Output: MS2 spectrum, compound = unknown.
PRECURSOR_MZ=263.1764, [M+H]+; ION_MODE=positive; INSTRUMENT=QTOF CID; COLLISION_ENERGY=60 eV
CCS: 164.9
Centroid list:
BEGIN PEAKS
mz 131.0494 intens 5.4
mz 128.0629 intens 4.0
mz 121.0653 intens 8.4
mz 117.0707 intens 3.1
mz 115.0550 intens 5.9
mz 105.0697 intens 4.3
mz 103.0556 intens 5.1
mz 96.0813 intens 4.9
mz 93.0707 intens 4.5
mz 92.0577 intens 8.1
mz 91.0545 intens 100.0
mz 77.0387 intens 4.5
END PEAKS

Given [M+H]+, one obtains M = 263.1764 - 1.0073 = 262.1691 Da.
Neutral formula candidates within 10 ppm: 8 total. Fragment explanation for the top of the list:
C12H23FN2O3 -0.6 ppm, 11%
C15H22N2O2 +3.8 ppm, 100%
C10H23ClN6 +7.1 ppm, 12%
C12H26N2O2S -9.1 ppm, 8%
C8H19FN8O +9.7 ppm, 26%
C15H22N2O2 (+3.8 ppm, RDBE 6) gives the best fit to the product ions.
How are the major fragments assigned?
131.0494 C9H7O+, loss of C6H16N2O
121.0653 C8H9O+, loss of C7H14N2O
115.0550 C9H7+, loss of C6H16N2O2
105.0697 C8H9+, loss of C7H14N2O2
103.0556 C8H7+, loss of C7H16N2O2
96.0813 C6H10N+, loss of C9H13NO2
93.0707 C7H9+, loss of C8H14N2O2
91.0545 C7H7+, loss of C8H16N2O2; benzyl/tropylium
77.0387 C6H5+, loss of C9H18N2O2; phenyl
Annotated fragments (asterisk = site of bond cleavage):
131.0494 *C(*)Cc1ccccc1OC
121.0653 *Cc1ccccc1OC
93.0707 *Cc1ccccc1*
91.0545 *Cc1ccccc1*
Note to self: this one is COc1ccccc1CC1CCCN(CC(N)=O)C1, C15H22N2O2.
The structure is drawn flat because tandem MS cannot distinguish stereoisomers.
